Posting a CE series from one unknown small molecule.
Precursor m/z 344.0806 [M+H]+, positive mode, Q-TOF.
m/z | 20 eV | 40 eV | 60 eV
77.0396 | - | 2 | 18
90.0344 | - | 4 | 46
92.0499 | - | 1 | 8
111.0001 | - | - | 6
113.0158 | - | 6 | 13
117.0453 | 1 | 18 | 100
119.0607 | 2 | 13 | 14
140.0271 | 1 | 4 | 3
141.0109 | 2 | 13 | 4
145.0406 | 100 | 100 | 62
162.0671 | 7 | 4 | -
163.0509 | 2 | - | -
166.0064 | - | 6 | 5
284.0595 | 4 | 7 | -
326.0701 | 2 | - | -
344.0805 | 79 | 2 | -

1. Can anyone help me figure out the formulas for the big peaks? 119.0607 C7H7N2+, 117.0453 C7H5N2+, 113.0158 C6H6Cl+, 77.0396 C6H5+
2. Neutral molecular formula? C17H14ClN3O3
3. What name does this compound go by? 3-(3-chlorophenyl)-3-[(1H-indazol-5-yl)formamido]propanoic acid
4. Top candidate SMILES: O=C(O)CC(NC(=O)c1ccc2[nH]ncc2c1)c1cccc(Cl)c1
